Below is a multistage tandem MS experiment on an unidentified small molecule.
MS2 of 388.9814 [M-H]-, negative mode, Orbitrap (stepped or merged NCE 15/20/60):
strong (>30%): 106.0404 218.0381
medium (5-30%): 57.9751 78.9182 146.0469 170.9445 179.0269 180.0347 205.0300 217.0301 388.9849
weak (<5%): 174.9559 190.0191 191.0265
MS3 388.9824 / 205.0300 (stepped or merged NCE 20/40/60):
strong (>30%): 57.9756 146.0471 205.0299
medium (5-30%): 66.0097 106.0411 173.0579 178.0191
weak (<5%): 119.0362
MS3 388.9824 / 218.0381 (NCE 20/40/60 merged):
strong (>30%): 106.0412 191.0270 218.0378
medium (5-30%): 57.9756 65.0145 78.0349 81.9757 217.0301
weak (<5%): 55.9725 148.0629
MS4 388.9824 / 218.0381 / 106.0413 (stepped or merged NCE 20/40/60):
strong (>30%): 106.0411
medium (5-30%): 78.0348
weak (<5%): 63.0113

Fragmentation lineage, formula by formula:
C14H10BrN6OS-, minus C7H5BrO gives C7H5N6S-
C14H10BrN6OS-, minus C6H4BrO gives C8H6N6S-
Q: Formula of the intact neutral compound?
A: C14H11BrN6OS
Q: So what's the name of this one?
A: 6-[(4-bromophenoxy)methyl]-3-(3-methyl-1H-pyrazol-5-yl)[1,2,4]triazolo[3,4-b][1,3,4]thiadiazole
Q: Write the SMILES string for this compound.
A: Cc1cc(-c2nnc3sc(COc4ccc(Br)cc4)nn23)n[nH]1
